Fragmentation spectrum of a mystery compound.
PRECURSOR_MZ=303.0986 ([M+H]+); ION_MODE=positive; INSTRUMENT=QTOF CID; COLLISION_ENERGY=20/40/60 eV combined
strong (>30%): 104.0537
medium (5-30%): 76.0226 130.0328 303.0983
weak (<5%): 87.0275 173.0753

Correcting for [M+H]+, the parent compound comes out at 303.0986 - 1.0073 = 302.0913 Da.
53 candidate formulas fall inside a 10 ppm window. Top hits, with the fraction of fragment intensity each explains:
C10H17F3N2O3S +0.4 ppm, 100%
C13H16F2N2O2S +4.2 ppm, 100%
C12H18N2O5S -7.7 ppm, 100%
The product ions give C13H16F2N2O2S and C12H18N2O5S the same support; formula: C13H16F2N2O2S (+4.2 ppm, RDBE 6).
Taking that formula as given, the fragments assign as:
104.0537 C4H10NS+, loss of C9H7F2NO2
76.0226 C2H6NS+, loss of C11H11F2NO2
In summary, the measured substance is O=C(NCCOc1ccc(F)cc1F)N1CCSCC1, of composition C13H16F2N2O2S.
